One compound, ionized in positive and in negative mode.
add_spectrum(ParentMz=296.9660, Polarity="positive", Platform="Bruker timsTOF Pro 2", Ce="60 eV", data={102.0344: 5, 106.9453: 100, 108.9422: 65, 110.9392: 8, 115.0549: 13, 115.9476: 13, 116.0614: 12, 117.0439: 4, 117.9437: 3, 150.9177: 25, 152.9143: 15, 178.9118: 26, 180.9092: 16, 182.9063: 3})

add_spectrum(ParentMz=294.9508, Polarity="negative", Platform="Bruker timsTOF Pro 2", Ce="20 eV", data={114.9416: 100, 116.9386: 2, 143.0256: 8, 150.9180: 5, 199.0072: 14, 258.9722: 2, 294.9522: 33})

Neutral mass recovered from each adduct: 295.9587 from 296.9660 as [M+H]+, 295.9581 from 294.9508 as [M-H]-.
Q: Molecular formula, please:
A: C12H6Cl2N2OS
Q: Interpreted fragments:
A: from the [M-H]- precursor, 150.9180 C4HCl2S-; 143.0256 C8H3N2O-; 114.9416 C4ClS-
Q: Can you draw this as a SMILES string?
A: N#Cc1cccc(NC(=O)c2cc(Cl)sc2Cl)c1
